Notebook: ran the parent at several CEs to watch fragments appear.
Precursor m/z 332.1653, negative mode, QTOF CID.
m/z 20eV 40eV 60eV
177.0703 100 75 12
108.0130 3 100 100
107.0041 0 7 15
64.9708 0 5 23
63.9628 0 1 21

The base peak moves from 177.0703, C6H13N2O2S-, at the lowest energy to 108.0130, C2H6NO2S-, at the highest.
1. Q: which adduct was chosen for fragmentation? [M-H]-
2. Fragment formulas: 177.0703 C6H13N2O2S-; 108.0130 C2H6NO2S-; 107.0041 C2H5NO2S-; 64.9708 HO2S-; 63.9628 O2S-
3. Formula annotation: C14H27N3O4S
4. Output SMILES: CCNS(=O)(=O)C1CCN(C(=O)NCCC2CCCCO2)C1
